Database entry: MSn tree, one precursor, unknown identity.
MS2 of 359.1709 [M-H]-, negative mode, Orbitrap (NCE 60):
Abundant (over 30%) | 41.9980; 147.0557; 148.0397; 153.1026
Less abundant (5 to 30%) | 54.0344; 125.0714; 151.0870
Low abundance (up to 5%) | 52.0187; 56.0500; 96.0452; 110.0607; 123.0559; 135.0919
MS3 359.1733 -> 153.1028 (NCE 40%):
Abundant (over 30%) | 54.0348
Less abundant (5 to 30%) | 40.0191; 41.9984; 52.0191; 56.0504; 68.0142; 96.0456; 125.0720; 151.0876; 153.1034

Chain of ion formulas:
C18H23N4O4- -(C10H10N2O3)-> C8H13N2O-
FORMULA	C18H24N4O4
SMILES	NC(=O)COc1cccc(CNC(=O)N2CCCC2C(=O)NC2CC2)c1
